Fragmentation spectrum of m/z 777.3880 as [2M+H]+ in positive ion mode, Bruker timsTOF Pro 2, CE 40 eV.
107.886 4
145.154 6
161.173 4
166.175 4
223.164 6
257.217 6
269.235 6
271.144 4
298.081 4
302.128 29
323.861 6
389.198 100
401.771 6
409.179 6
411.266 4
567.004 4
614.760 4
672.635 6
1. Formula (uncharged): C23H24N4O2
2. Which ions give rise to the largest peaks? 389.198 C23H25N4O2+, 302.128 C19H16N3O+, 271.144 C16H19N2O2+
3. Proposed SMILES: N(CC(c1ccc(C)cc1)N1CCOCC1)c1oc(-c2ccccc2)nc1C#N
